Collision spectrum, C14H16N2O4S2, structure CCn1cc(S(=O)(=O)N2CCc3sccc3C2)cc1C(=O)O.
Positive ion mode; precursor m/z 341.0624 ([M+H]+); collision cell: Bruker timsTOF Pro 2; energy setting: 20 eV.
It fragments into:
strong (>30%): 202.017 [C7H8NO4S+] 341.063 [C14H17N2O4S2+]
medium (5-30%): 138.038 [C7H8NS+] 231.045 [C8H11N2O4S+]
weak (<5%): 111.026 [C6H7S+] 152.071 154.050
Collision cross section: 175.5
